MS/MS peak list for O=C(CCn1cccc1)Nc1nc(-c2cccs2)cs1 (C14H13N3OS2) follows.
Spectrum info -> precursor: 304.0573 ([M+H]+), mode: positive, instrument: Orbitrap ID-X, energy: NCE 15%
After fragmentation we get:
m/z	Relative	Annotation
183.005	100	C7H7N2S2+
304.058	21	C14H14N3OS2+
122.060	14	C7H8NO+
237.015	10	C10H9N2OS2+
286.047	4	C14H12N3S2+
